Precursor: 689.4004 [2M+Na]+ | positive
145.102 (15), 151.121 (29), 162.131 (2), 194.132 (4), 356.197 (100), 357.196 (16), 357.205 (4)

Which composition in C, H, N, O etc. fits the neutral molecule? C18H27N3O3. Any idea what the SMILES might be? O=C(c1n[nH]c2c1CCCCC2)N1CCOC(COCC2CC2)C1. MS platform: Bruker timsTOF Pro 2. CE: 60 eV. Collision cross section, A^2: 264.9.
